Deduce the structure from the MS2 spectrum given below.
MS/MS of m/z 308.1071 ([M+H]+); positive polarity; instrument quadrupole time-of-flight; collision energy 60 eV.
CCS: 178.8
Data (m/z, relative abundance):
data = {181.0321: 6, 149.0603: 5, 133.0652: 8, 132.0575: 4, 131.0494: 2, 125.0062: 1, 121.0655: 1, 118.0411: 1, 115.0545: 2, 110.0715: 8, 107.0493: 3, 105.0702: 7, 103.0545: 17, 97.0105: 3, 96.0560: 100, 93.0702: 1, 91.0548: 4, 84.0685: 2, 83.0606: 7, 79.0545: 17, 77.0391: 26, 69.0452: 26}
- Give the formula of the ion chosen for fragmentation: C14H18N3O3S+
- Neutral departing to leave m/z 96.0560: C10H12O3S
- Which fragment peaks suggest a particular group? 91.0548 = benzyl/tropylium; 77.0391 = phenyl
- Molecular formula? C14H17N3O3S
- Substructures: aniline nitrogen, sulfonamide, benzene ring, pyrazole
- Structure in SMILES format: CCn1cc(NS(=O)(=O)c2ccc3c(c2)CC(C)O3)cn1
- Common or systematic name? N-(1-ethyl-1H-pyrazol-4-yl)-2-methyl-2,3-dihydro-1-benzofuran-5-sulfonamide
